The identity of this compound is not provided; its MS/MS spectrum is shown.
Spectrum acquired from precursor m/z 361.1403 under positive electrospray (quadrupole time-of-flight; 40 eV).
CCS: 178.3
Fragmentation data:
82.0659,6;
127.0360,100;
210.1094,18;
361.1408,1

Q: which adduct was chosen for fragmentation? [M+H]+. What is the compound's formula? C16H22F2N2O3S. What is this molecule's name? N-{1-[(3,4-difluorophenyl)methyl]piperidin-4-yl}-2-(ethanesulfonyl)acetamide. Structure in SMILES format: CCS(=O)(=O)CC(=O)NC1CCN(Cc2ccc(F)c(F)c2)CC1.
